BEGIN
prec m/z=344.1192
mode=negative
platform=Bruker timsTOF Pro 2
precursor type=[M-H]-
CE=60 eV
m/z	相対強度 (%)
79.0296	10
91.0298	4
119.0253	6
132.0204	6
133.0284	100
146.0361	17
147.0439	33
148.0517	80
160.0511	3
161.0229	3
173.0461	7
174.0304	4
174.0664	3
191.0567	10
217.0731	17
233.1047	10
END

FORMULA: C16H19N5O2S
SMILES: CC(C)N(CCc1nccs1)C(=O)c1cnc2c(cnn2C)c1O
